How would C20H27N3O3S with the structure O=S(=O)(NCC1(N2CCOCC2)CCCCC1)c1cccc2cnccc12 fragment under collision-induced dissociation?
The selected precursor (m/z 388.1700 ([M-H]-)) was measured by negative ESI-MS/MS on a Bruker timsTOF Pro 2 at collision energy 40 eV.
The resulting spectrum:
Intense: 128.0498, 192.0140 [C9H6NO2S-], 388.1736 [C20H26N3O3S-]
Moderate: 237.0394
CCS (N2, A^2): 192.4
